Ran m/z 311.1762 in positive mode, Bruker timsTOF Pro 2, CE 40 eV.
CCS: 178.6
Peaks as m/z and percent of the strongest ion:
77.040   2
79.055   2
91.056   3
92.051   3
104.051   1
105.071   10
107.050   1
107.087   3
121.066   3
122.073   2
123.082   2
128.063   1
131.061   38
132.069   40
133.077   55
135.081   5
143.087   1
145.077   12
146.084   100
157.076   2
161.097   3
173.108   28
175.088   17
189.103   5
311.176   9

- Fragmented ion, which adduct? [M+H]+
- What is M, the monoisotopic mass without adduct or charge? 310.1681
- Which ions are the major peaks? 146.084 C9H10N2+, 133.077 C8H9N2+, 132.069 C8H8N2+
- Which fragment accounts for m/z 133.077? C8H9N2+
- Chemical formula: C19H22N2O2
- DBE: 10
- Structural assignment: Cc1ccc(OCC(O)Cn2c(C)nc3ccccc32)cc1C
